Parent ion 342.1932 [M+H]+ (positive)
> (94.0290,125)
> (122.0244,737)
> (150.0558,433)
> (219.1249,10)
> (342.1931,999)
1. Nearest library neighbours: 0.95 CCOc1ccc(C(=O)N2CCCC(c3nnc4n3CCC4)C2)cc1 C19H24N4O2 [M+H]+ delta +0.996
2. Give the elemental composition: C18H23N5O2
3. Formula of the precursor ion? C18H24N5O2+
4. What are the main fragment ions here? 150.0558 C8H8NO2+, 122.0244 C6H4NO2+, 94.0290 C5H4NO+
5. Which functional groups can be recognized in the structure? amide, pyridine
6. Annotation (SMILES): CCOc1ccc(C(=O)N2CCCN(c3ccc(C)nn3)CC2)cn1
7. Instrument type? Bruker timsTOF Pro 2
8. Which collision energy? stepped 20/40/60 eV
9. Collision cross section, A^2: 182.2
